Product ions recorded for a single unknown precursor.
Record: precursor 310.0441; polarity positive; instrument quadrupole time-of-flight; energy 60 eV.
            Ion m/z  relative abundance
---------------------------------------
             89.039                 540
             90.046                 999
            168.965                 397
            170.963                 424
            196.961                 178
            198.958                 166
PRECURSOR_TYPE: [M+H-NH3]+. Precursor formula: C14H17BrNO2+. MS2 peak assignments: 196.961 C8H6BrO+; 168.965 C7H6Br+; 90.046 C7H6+; 89.039 C7H5+. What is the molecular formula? C14H19BrN2O2. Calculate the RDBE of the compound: 6. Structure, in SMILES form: Cc1ccc(C(=O)N(CC(N)=O)CC(C)C)c(Br)c1. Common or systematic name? 2-[1-(2-bromo-4-methylphenyl)-N-(2-methylpropyl)formamido]acetamide.
